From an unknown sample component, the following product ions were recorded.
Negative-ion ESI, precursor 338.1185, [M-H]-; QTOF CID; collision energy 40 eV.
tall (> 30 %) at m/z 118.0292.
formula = C15H21N3O4S
smiles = C(Oc1ccccc1C#N)C(O)CN1CCC(S(=O)(=O)NC)C1
